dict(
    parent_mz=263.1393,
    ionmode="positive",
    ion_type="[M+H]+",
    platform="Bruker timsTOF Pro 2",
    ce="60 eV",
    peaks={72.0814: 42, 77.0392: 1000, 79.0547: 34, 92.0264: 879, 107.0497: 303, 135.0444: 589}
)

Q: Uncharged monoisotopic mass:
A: 262.1317
Q: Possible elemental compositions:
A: C14H18N2O3 (+1.1 ppm), C11H19FN2O4 (-3.3 ppm), C8H19N6O2P (+5.0 ppm), C14H18F4 (-9.3 ppm); 13 CHNOPSFCl formulas within 10 ppm
Q: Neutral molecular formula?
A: C14H18N2O3
Q: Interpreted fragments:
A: 135.0444 C8H7O2+, 107.0497 C7H7O+, 92.0264 C6H4O+, 79.0547 C6H7+, 77.0392 C6H5+, 72.0814 C4H10N+
Q: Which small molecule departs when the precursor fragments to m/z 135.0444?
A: C6H12N2O
Q: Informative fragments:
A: 135.0444 = methylenedioxybenzyl or methoxybenzoyl; 77.0392 = phenyl
Q: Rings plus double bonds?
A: 7
Q: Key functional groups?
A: amide; methoxy; benzene ring; pyrrolidine
Q: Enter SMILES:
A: COc1ccc(C(=O)NCC(=O)N2CCCC2)cc1
